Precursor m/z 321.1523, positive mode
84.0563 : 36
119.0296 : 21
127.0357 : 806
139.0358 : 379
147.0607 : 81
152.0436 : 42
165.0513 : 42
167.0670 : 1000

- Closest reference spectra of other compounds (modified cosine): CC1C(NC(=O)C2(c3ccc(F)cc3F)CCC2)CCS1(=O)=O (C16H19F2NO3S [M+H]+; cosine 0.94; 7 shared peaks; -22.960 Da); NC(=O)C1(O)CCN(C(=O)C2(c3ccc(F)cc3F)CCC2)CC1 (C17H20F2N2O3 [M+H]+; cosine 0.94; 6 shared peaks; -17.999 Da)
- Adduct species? [M+H]+
- Formula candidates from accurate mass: C16H18F2N4O (+0.5 ppm), C15H22F2O5 (+4.7 ppm), C16H23F3OS (+8.9 ppm), C14H26ClN2O2P (+9.3 ppm); 39 CHNOPSFCl formulas within 10 ppm
- what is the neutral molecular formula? C16H18F2N4O
- Structure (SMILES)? CN(Cc1ncnn1C)C(=O)C1(c2ccc(F)cc2F)CCC1
- Annotated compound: 1-(2,4-difluorophenyl)-N-methyl-N-[(1-methyl-1H-1,2,4-triazol-5-yl)methyl]cyclobutane-1-carboxamide
- Instrument: Bruker timsTOF Pro 2
- CE: 40 eV
- Collision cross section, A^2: 170.1
